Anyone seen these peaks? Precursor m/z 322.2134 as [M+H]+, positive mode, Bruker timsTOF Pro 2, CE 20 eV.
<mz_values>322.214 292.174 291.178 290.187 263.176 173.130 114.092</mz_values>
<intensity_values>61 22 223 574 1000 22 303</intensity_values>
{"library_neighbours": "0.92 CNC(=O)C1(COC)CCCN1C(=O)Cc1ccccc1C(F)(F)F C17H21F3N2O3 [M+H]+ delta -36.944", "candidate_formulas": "C17H27N3O3 (+2.7 ppm), C16H32ClNO3 (-3.0 ppm), C12H28ClN7O (+5.4 ppm), C17H30ClF2N (+8.2 ppm); 15 CHNOPSFCl formulas within 10 ppm", "formula": "C17H27N3O3", "precursor_ion": "C17H28N3O3+", "rdbe": "6", "groups": "amide, methoxy, nitrile, pyrrolidine", "smiles": "CNC(=O)C1(COC)CCCN1C(=O)CC1(C#N)CCCCC1"}
